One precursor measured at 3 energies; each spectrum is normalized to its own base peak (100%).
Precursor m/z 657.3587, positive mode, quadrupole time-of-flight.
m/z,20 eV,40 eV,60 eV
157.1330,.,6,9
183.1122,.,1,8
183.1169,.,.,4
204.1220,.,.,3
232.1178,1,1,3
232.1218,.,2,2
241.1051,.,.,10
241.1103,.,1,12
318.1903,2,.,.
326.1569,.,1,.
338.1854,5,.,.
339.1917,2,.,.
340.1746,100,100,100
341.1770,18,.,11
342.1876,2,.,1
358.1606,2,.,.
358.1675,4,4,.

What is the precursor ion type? [2M+Na]+. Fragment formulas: 340.1746 C16H23N5NaO2+. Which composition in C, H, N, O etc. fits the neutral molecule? C16H23N5O2. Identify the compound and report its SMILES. CC(=O)NC(C)(C)c1noc(-c2cc(C3CCCCC3)n[nH]2)n1.
